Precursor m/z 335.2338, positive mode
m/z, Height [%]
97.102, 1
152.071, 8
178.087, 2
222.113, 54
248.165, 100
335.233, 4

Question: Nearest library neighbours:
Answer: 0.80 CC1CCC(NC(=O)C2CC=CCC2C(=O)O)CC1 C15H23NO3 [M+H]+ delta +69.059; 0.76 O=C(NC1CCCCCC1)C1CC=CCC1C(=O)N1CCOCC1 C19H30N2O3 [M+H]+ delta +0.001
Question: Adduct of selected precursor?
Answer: [M+H]+
Question: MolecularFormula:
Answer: C19H30N2O3
Question: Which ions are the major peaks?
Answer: 248.165 C15H22NO2+; 222.113 C12H16NO3+; 152.071 C8H10NO2+
Question: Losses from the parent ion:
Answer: C4H9NO (morpholine) to 248.165
Question: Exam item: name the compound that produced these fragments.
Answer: N-(4-cyclopropylbutan-2-yl)-6-(morpholine-4-carbonyl)cyclohex-3-ene-1-carboxamide
Question: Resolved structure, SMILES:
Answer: CC(CCC1CC1)NC(=O)C1CC=CCC1C(=O)N1CCOCC1
Question: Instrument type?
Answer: Bruker timsTOF Pro 2
Question: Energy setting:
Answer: 20 eV
Question: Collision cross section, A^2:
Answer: 186.9
